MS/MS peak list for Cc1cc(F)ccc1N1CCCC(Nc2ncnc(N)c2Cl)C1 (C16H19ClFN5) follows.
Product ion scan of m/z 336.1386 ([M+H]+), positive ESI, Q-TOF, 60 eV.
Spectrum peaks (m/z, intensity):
136.056 100
109.046 53
192.119 45
164.088 38
149.064 37
148.057 31
135.049 26
176.088 20
162.072 15
177.095 13
138.072 13
124.057 11
190.103 9
123.061 7
83.030 4
175.080 3
Ion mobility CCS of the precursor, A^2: 181.3
